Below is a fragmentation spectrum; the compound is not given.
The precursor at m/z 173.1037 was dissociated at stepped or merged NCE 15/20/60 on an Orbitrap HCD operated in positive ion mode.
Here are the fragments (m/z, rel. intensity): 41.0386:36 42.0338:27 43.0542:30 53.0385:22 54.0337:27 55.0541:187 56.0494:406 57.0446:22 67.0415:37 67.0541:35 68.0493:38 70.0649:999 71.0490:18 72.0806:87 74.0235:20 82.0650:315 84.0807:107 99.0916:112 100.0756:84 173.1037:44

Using [M+H]+, the arithmetic 173.1037 - 1.0073 gives 172.0964 Da for M.
The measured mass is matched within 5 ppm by C6H12N4O2 alone (+2.3 ppm, RDBE 3).
Product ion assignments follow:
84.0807 C5H10N+, loss of CH3N3O2
82.0650 C5H8N+, loss of CH5N3O2
70.0649 C4H8N+, loss of C2H5N3O2
56.0494 C3H6N+, loss of C3H7N3O2
55.0541 C4H7+, loss of C2H6N4O2
It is azidonorleucine, C6H12N4O2; SMILES string C(CCC(N)C(=O)O)CN=[N+]=[N-].
